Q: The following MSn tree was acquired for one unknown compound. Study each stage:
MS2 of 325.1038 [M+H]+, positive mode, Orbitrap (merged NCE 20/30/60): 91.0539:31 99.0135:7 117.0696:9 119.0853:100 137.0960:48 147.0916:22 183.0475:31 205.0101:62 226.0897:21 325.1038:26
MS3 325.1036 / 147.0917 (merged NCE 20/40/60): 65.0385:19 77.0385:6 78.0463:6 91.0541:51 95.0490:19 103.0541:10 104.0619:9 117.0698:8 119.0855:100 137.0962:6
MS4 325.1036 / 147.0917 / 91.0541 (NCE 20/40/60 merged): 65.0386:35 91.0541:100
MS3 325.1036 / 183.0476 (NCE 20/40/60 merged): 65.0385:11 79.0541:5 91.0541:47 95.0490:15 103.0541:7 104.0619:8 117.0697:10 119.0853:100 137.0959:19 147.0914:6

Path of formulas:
C15H21N2O2S2+, minus C6H10N2S gives C9H11O2S+
1. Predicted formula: C15H20N2O2S2
2. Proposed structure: Cc1cc(C)c(S(=O)(=O)N(C)CCc2nccs2)c(C)c1
